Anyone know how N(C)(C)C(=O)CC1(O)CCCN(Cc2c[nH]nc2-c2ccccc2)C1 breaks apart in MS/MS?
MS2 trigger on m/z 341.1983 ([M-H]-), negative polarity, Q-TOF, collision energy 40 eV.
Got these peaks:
86.0604 18
143.0623 100
156.0673 26
254.1308 28
